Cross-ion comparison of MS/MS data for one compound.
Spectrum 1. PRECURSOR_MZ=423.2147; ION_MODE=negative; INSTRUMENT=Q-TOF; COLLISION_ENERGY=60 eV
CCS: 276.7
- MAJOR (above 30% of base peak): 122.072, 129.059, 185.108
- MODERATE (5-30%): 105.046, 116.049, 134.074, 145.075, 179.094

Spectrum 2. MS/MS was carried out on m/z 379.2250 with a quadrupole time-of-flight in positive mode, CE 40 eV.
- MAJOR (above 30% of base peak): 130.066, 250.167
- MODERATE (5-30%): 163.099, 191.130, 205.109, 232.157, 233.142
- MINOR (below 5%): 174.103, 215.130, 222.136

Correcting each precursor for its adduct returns 378.2165 from 423.2147 as [M+HCOO]-, 378.2177 from 379.2250 as [M+H]+.
FORMULA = C21H26N6O
FRAGMENTS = from the [M+HCOO]- precursor, 185.108 C12H13N2-; 179.094 C8H11N4O-; 129.059 C9H7N-; 122.072 C6H8N3-; 116.049 C8H6N-
SMILES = CNC(=O)c1nc(C)c(C)c(N2CCC(NCc3cccc4cc[nH]c34)C2)n1
